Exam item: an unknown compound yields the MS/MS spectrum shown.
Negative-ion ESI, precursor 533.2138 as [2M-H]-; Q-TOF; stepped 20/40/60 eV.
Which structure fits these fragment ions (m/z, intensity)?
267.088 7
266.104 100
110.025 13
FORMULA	C13H17NO5
SMILES	O=C(NCC(C(=O)O)C1CCOCC1)c1ccoc1
NAME	3-[(furan-3-yl)formamido]-2-(oxan-4-yl)propanoic acid
